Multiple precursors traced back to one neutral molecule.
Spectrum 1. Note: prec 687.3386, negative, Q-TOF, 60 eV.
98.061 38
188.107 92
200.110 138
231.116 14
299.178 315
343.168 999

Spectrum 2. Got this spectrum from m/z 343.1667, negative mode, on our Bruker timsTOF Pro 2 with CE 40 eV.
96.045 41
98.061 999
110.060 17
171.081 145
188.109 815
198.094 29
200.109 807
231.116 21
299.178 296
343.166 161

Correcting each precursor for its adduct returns 344.1729 from 687.3386 as [2M-H]-; 344.1740 from 343.1667 as [M-H]-.
Formula: C19H24N2O4
Fragments: from the [2M-H]- precursor, 343.168 C19H23N2O4-; 299.178 C18H23N2O2-; 200.110 C13H14NO-; 188.107 C12H14NO-; 98.061 C5H8NO-
Smiles: C(c1ccc(C(=O)N2CCC(C(=O)O)CC2)cc1)N1CCCCC1=O
